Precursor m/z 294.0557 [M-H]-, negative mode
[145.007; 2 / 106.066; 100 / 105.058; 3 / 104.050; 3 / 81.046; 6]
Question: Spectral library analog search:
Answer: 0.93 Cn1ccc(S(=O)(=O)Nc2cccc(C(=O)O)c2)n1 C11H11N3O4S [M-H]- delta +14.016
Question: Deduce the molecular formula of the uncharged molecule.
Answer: C12H13N3O4S
Question: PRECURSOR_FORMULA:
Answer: C12H12N3O4S-
Question: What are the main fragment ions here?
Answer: 106.066 C7H8N-, 105.058 C7H7N-, 81.046 C4H5N2-
Question: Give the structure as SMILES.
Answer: Cn1ccc(S(=O)(=O)Nc2ccc(C)c(C(=O)O)c2)n1
Question: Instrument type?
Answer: Bruker timsTOF Pro 2
Question: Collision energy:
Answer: 40 eV
Question: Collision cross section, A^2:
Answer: 159.2
